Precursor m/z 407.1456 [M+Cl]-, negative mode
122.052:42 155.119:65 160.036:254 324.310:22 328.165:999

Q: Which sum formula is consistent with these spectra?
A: C17H23F3N4O2
Q: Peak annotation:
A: 328.165 C16H21F3N3O-; 155.119 C8H15N2O-
Q: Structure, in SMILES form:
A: CCCC(NC(N)=O)C(=O)NC1CCN(c2ccccc2C(F)(F)F)C1
Q: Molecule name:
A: (2R)-2-(carbamoylamino)-N-{1-[2-(trifluoromethyl)phenyl]pyrrolidin-3-yl}pentanamide
Q: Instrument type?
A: Bruker timsTOF Pro 2
Q: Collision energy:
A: 40 eV
Q: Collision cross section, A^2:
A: 269.7
